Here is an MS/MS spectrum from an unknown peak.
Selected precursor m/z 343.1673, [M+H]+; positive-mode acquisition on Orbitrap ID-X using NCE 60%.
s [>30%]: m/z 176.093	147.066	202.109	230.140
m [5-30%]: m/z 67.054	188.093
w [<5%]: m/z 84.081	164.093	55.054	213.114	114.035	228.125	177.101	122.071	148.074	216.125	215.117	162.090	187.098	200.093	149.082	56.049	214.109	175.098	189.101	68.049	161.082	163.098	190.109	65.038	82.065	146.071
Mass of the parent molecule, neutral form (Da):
342.1604
Key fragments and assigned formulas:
202.109 C10H12N5+, 176.093 C8H10N5+, 147.066 C7H7N4+
Chemical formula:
C17H19FN6O
What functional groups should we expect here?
pyridine, pyrrolidine, pyrazole, pyrimidine, aryl fluoride
Give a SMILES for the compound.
C1CN(c2nc(C)nc3c2cnn3C)CC1COc1ccc(F)cn1
Compound:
2-[(1-{1,6-dimethyl-1H-pyrazolo[3,4-d]pyrimidin-4-yl}pyrrolidin-3-yl)methoxy]-5-fluoropyridine
